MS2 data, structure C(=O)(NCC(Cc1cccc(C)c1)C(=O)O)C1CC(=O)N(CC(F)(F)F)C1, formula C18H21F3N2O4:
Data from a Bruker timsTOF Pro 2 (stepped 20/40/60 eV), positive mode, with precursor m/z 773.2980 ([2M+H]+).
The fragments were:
MZ | Rel. Int. | Ion
131.0862 | 2 | 
147.0807 | 2 | C10H11O+
159.0811 | 100 | 
211.0697 | 6 | C7H10F3N2O2+
369.1425 | 43 | C18H20F3N2O3+
Ion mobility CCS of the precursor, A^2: 253.7
